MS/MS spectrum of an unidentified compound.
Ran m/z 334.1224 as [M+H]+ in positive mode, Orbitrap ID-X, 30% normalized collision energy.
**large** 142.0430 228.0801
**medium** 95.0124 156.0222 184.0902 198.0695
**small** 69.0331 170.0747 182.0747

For [M+H]+ the neutral molecule weighs 334.1224 - 1.0073 = 333.1151.
Candidates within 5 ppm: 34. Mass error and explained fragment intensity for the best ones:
C16H19N3O3S +1.2 ppm, 100%
C13H20FN3O4S -2.2 ppm, 100%
C13H17F2N3O5 +4.5 ppm, 100%
Fragment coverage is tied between C16H19N3O3S and C13H17F2N3O5; the assignment is C16H19N3O3S (+1.2 ppm, RDBE 9).
Product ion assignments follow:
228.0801 C9H14N3O2S+, loss of C7H6O
198.0695 C8H12N3OS+, loss of C8H8O2
184.0902 C8H14N3S+, loss of C8H6O3
156.0222 C5H6N3OS+, loss of C11H14O2
142.0430 C5H8N3S+, loss of C11H12O3
95.0124 C5H3O2+, loss of C11H17N3OS
69.0331 C4H5O+, loss of C12H15N3O2S
Structural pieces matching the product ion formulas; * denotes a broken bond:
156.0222 *C(=O)Nc1nnc(CC)s1
The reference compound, CCc1nnc(NC(=O)C2(C)COC(c3ccccc3)OC2)s1, has the formula C16H19N3O3S.
